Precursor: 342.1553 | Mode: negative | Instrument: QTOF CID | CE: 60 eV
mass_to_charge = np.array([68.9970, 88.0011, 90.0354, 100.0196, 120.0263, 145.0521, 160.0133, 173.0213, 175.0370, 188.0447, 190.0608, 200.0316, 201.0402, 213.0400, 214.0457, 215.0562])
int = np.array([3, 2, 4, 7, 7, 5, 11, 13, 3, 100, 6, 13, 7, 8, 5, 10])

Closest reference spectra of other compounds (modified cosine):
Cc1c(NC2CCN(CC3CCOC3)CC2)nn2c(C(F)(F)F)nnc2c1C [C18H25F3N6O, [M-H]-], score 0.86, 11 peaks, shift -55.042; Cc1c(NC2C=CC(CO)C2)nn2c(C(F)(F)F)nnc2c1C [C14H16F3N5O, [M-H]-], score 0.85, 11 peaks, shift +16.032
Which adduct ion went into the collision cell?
[M-H]-
Monoisotopic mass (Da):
343.1620
Provide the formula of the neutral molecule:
C15H20F3N5O
Precursor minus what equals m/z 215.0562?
C7H13NO
Which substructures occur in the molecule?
alcohol, trifluoromethyl
SMILES:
Cc1c(NCC2(O)CCCCC2)nn2c(C(F)(F)F)nnc2c1C
